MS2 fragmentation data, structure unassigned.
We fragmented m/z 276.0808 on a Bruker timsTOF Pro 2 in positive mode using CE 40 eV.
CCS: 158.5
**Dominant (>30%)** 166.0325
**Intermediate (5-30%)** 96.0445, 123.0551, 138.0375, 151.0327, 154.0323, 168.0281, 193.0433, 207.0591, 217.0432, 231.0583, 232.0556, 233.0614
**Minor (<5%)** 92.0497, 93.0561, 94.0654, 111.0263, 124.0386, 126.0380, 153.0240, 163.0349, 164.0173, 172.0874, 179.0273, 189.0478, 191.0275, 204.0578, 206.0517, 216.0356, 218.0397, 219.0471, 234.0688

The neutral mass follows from [M+H]+ as 276.0808 - 1.0073 = 275.0735 Da.
34 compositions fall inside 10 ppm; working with C13H13N3O2S (+2.5 ppm; RDBE 9).
MS2 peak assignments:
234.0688 C11H12N3OS+, loss of C2H2O
232.0556 C11H10N3OS+, loss of C2H4O
218.0397 C10H8N3OS+, loss of C3H6O
193.0433 C9H9N2OS+, loss of C4H5NO
164.0173 C8H6NOS+, loss of C5H8N2O
151.0327 C7H7N2S+, loss of C6H7NO2
96.0445 C5H6NO+, loss of C8H8N2OS
Putative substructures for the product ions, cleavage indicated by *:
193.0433 *Cc1nc2sc(C)c(C)c2c(=O)[nH]1
96.0445 *Cc1cc(C)on1
The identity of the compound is Cc1cc(Cc2nc3sc(C)c(C)c3c(=O)[nH]2)no1, formula C13H13N3O2S.
